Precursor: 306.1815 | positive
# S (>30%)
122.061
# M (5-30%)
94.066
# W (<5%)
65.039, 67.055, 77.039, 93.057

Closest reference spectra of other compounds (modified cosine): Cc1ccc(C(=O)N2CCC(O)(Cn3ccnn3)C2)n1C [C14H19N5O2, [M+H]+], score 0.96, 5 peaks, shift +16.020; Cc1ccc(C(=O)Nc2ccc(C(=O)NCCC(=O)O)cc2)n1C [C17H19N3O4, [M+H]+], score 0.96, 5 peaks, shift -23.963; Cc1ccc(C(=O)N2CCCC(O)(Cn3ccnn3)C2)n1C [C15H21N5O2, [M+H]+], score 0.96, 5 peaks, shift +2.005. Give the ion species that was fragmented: [M+H]+. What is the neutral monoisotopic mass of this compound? 305.1739. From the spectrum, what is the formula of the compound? C16H23N3O3. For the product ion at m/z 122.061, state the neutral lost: C9H16N2O2. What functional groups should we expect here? amide; piperidine; morpholine. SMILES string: c1cc(C(=O)N2CCC3OCCN(C(C)=O)C3C2)n(C)c1C. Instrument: Bruker timsTOF Pro 2. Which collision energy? 60 eV. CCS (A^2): 167.6.
